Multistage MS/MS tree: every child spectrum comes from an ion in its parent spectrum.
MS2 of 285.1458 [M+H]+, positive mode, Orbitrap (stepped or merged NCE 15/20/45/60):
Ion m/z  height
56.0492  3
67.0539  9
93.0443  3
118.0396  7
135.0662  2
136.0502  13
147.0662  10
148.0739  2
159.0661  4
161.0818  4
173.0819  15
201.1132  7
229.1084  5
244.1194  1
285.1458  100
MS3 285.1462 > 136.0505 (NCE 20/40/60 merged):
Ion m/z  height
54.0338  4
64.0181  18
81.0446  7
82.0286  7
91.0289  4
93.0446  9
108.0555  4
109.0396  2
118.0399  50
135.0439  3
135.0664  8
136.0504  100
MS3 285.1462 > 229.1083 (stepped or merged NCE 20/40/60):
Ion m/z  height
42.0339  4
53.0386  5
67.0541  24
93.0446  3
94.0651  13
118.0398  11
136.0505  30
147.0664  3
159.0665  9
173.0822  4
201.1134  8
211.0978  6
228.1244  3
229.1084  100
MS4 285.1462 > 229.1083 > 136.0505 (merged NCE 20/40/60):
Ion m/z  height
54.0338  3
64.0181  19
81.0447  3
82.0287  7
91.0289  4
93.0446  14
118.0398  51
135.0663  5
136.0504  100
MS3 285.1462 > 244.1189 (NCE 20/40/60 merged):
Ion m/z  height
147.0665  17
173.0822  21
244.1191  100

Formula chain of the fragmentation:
C14H17N6O+ -(C8H11N3)-> C6H6N3O+
C14H17N6O+ -(C2H4N2)-> C12H13N4O+ -(C6H7N)-> C6H6N3O+
C14H17N6O+ -(C2H3N)-> C12H14N5O+
FORMULA: C14H16N6O
SMILES: Cc1noc(C2CCCN(c3ncnc4[nH]ccc34)C2)n1
